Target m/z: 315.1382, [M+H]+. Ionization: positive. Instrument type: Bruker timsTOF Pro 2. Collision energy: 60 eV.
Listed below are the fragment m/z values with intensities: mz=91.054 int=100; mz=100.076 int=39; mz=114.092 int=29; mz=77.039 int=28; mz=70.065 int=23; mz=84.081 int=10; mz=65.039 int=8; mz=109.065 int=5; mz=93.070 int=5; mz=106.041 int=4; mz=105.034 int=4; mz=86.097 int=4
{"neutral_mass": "314.1300", "precursor_ion": "C14H23N2O4S+", "diagnostic_ions": "100.076 = methylene-morpholinium, 77.039 = phenyl", "formula": "C14H22N2O4S", "rdbe": "5", "smiles": "S(=O)(=O)(NCCN1CCOCC1)c1cc(C)ccc1OC"}
